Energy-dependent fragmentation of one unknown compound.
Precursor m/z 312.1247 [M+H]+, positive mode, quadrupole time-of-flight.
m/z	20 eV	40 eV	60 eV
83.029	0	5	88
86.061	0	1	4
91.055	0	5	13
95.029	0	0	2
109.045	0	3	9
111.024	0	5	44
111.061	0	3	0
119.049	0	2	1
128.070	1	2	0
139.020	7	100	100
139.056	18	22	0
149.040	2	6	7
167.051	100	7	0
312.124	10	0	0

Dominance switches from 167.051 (C9H8FO2+) to 139.020 (C7H4FO2+) across the collision energy range.
Formula	C15H18FNO5
Name	2-[4-(2-ethoxy-3-fluorobenzoyl)morpholin-2-yl]acetic acid
Smiles	CCOc1c(F)cccc1C(=O)N1CCOC(CC(=O)O)C1
